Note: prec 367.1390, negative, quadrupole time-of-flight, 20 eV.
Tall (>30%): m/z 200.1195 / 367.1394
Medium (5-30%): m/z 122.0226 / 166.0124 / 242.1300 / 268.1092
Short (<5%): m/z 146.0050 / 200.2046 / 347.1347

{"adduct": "[M-H]-", "candidate_formulas": "C17H19F3N4O2 (+0.7 ppm), C11H24N6O6S (-4.1 ppm), C12H25F4N2O4P (-6.9 ppm), C13H15F3N10 (+8.0 ppm); 86 CHNOPSFCl formulas within 10 ppm", "formula": "C17H19F3N4O2", "rdbe": "9", "smiles": "O=C(CC(=O)N1CCC(c2nc3ccccc3[nH]2)CC1)NCC(F)(F)F"}
